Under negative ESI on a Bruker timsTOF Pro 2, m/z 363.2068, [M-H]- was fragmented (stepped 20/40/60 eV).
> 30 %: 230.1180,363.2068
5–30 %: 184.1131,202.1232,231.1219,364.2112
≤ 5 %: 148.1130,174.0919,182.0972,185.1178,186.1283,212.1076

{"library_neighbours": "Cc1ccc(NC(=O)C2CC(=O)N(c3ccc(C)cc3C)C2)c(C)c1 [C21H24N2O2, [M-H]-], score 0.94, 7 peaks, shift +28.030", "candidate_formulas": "C23H28N2O2 (-2.8 ppm), C14H30FN6O2P (-3.1 ppm), C20H29FN2O3 (-5.9 ppm), C18H34ClFN2S (+7.0 ppm); 32 CHNOPSFCl formulas within 10 ppm", "formula": "C23H28N2O2", "groups": "amide; lactam; benzene ring", "smiles": "Cc1cccc(N2CC(C(=O)Nc3c(C)cccc3C(C)C)CC2=O)c1C"}
